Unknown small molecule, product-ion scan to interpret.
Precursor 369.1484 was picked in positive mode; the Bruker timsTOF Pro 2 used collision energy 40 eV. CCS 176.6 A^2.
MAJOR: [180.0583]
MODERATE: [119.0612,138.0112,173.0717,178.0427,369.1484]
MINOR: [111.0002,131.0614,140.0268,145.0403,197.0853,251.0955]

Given [M+H]+, one obtains M = 369.1484 - 1.0073 = 368.1411 Da.
Mass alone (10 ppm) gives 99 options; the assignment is C20H21ClN4O, error +2.0 ppm, RDBE 12.
Interpretation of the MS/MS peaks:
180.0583 C10H11ClN+, loss of C10H11N3O
178.0427 C10H9ClN+, loss of C10H13N3O
173.0717 C10H9N2O+, loss of C10H13ClN2
138.0112 C7H5ClN+, loss of C13H17N3O
119.0612 C7H7N2+, loss of C13H15ClN2O
Possible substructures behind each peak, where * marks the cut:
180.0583 *C1CCN(c2cccc(Cl)c2)C1
178.0427 *C1CCN(c2cccc(Cl)c2)C1
173.0717 *C(=O)CCn1cnc2ccccc21
119.0612 *n1cnc2ccccc21
The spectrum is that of 3-(1H-1,3-benzodiazol-1-yl)-N-[1-(3-chlorophenyl)pyrrolidin-3-yl]propanamide, C20H21ClN4O, SMILES O=C(CCn1cnc2ccccc21)NC1CCN(c2cccc(Cl)c2)C1.
